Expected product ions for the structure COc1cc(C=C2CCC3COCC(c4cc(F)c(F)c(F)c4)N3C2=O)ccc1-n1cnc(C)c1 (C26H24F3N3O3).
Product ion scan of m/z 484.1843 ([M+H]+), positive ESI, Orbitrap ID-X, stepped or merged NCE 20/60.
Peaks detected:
(83.060, 13)
(159.092, 12)
(188.094, 17)
(212.095, 11)
(213.103, 21)
(214.110, 9)
(225.103, 37)
(226.110, 30)
(227.118, 22)
(254.130, 17)
(269.129, 8)
(484.184, 100)
